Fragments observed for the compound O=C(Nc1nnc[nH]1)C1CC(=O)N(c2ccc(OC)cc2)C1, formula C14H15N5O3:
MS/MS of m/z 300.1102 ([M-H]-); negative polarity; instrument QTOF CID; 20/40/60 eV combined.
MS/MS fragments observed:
peak 300.1104 100 <C14H14N5O3-> / peak 165.0416 49 <C6H5N4O2-> /
peak 83.0369 39 <C2H3N4-> / peak 216.0667 29 <C12H10NO3-> /
peak 109.0158 12 <C3HN4O-> / peak 121.0514 9 <C5H5N4-> /
peak 201.0438 7 / peak 134.0240 5 <C7H4NO2-> /
peak 177.0421 5 <C7H5N4O2-> / peak 119.0356 4 <C5H3N4-> /
peak 107.0378 4 <C4H3N4-> / peak 161.0481 3 <C7H5N4O->
Ion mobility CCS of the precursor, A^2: 174.8
